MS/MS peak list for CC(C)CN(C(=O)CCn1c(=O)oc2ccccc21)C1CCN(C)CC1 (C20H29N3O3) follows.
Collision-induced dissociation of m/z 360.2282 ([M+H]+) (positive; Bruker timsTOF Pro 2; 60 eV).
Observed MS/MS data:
**+++ (> 30 %)** 98.097 [C6H12N+]
**++ (5–30 %)** 148.041 [C8H6NO2+]; 77.040 [C6H5+]; 70.066 [C4H8N+]; 96.082 [C6H10N+]; 136.040 [C7H6NO2+]
**+ (≤ 5 %)** 83.074 [C5H9N+]; 104.050 [C7H6N+]
